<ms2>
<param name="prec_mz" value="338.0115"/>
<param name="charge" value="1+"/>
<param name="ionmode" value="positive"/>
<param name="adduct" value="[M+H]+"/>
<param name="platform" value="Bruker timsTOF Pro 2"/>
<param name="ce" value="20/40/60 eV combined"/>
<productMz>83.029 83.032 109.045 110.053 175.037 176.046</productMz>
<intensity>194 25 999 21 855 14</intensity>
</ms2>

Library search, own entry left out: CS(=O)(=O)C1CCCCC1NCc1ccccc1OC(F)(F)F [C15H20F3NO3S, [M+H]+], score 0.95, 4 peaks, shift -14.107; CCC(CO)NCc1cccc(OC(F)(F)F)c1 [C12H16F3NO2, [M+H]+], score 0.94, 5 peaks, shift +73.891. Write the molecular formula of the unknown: C12H10F3NO3S2. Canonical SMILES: O=S(=O)(NCc1ccccc1OC(F)(F)F)c1ccsc1.
